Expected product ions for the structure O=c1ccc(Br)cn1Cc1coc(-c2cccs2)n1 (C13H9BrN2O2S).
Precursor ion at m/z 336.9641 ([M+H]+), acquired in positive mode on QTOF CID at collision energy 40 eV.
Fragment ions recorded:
[109.011:100],
[136.022:17] "C7H6NS+",
[164.017:11] "C8H6NOS+"
CCS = 161.9
